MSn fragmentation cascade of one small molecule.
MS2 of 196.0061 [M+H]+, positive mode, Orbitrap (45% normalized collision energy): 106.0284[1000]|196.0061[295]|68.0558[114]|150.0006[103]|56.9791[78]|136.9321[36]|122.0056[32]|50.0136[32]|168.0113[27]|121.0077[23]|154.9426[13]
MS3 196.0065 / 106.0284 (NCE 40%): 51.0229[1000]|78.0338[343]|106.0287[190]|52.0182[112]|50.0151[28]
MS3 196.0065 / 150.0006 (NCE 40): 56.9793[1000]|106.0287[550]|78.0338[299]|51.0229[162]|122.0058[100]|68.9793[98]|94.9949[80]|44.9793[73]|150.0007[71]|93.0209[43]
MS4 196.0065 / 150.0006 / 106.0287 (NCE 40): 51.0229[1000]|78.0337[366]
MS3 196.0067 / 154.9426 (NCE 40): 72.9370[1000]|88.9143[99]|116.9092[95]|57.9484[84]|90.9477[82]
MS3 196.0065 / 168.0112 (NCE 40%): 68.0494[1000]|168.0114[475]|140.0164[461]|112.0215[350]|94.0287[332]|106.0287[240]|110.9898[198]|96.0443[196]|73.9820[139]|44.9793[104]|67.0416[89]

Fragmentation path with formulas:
C8H6NO3S+, minus CH2O2 gives C7H4NOS+, minus CS gives C6H4NO+
C8H6NO3S+, minus CO gives C7H6NO2S+
Q: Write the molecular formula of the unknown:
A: C8H5NO3S
Q: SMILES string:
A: c1ccc(-c2nc(C(=O)O)cs2)o1
